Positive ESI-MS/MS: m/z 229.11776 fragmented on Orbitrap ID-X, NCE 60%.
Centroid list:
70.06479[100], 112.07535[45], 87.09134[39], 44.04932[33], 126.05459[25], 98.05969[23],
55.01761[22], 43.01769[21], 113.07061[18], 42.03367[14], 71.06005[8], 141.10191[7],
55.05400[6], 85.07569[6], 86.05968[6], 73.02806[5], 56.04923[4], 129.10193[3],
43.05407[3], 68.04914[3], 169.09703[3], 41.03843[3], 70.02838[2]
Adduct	[M+H]+
Neutral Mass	228.1110
Precursor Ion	C10H17N2O4+
Fragments	126.05459 C6H8NO2+, 112.07535 C6H10NO+, 98.05969 C5H8NO+, 87.09134 C4H11N2+, 70.06479 C4H8N+, 55.01761 C3H3O+, 44.04932 C2H6N+, 43.01769 C2H3O+
Formula	C10H16N2O4
Rdbe	4
Groups	carboxylic acid; amide; piperazine
Smiles	CC(=O)N1CCN(C(=O)CCC(=O)O)CC1
